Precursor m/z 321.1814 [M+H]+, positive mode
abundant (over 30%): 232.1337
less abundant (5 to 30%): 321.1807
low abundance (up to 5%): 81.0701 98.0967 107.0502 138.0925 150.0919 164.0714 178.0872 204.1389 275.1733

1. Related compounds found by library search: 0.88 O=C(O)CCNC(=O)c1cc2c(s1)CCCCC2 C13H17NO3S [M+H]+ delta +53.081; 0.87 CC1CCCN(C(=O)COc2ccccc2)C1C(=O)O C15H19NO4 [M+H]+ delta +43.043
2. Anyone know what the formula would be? C17H24N2O4
3. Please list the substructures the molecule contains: carboxylic acid; amide; tertiary amine; benzene ring
4. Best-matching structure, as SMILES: CN(CC(=O)O)C1CCCN(C(=O)COc2ccccc2)CC1
5. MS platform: Bruker timsTOF Pro 2
6. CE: 20 eV
7. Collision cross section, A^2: 168.9
